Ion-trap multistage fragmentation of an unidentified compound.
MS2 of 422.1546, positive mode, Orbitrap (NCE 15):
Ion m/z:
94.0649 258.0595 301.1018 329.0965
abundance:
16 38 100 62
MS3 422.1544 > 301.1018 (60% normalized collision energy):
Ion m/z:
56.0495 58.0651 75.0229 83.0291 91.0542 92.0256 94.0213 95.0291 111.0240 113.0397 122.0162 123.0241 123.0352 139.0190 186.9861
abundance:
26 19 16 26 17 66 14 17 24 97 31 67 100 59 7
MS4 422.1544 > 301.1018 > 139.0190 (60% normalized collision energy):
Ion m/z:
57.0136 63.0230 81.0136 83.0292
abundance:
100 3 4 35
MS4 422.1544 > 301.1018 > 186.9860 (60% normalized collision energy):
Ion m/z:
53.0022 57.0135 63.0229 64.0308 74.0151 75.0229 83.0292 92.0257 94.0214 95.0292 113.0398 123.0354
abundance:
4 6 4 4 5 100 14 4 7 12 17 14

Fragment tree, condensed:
C20H25FN3O4S+ -(C7H7NO)-> C13H18FN2O3S+ -(C6H14N2)-> C7H4FO3S+
ADDUCT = [M+H]+
FORMULA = C20H24FN3O4S
SMILES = CCN(CC)S(=O)(=O)c1cc(C(=O)NC(C)C(=O)Nc2ccccc2)ccc1F
